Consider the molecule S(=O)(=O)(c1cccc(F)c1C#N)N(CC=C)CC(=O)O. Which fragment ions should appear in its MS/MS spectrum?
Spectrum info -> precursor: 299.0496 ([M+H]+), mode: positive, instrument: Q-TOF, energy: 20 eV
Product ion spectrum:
**>30%** 213.014 [C8H6FN2O2S+] / 253.045 [C11H10FN2O2S+] / 299.050 [C12H12FN2O4S+]
**5-30%** 115.064 / 183.986 [C7H3FNO2S+] / 241.008 [C9H6FN2O3S+] / 281.039 [C12H10FN2O3S+]
Collision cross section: 157.6
